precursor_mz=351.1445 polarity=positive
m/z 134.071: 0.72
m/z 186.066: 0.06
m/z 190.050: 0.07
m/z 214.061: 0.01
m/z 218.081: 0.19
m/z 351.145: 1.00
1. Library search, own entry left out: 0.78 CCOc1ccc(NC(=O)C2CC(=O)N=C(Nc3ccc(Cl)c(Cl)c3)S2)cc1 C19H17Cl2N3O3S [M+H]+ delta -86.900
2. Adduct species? [M+H]+
3. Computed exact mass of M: 350.1379
4. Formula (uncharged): C19H18N4O3
5. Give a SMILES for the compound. CCOc1ccccc1NC(=O)C1CC(=O)n2c(nc3ccccc32)N1
6. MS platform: Orbitrap ID-X
7. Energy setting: NCE 20
